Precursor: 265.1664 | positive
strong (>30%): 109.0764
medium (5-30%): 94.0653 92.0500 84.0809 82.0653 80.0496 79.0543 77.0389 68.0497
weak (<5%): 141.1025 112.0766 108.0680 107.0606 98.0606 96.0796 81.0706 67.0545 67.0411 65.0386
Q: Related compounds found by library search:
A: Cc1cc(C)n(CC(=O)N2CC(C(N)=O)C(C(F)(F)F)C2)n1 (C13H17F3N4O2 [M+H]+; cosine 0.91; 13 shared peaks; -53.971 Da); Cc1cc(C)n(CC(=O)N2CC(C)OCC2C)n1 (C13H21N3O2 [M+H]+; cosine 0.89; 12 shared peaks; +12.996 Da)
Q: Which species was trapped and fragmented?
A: [M+H]+
Q: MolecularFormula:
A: C13H20N4O2
Q: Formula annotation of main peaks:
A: 109.0764 C6H9N2+, 84.0809 C5H10N+, 82.0653 C5H8N+, 80.0496 C5H6N+, 68.0497 C4H6N+
Q: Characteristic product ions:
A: 84.0809 = tetrahydropyridinium (piperidine type)
Q: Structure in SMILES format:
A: Cc1cc(C)n(CC(=O)N2CCCC(C(N)=O)C2)n1
Q: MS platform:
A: Bruker timsTOF Pro 2
Q: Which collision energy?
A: 60 eV
Q: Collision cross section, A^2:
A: 156.4
